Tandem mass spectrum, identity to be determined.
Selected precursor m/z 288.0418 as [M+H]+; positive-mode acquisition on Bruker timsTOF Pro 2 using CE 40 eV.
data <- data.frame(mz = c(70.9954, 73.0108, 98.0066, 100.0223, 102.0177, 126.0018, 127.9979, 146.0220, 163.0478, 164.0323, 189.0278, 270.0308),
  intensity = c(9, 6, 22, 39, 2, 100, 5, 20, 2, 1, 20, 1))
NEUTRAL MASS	287.0340
FRAGMENTS	189.0278 C7H4F3N2O+; 146.0220 C6H3F3N+; 126.0018 C5H4NOS+
FORMULA	C11H8F3N3OS
RDBE	8
GROUPS	amide, pyridine, thiazole, trifluoromethyl
SMILES	Cc1ncsc1C(=O)Nc1cc(C(F)(F)F)ccn1
